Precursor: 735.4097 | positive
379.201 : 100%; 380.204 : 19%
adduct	[2M+Na]+
neutral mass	356.2100
formula	C21H28N2O3
instrument	Bruker timsTOF Pro 2
collision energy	stepped 20/40/60 eV
ccs	279.7
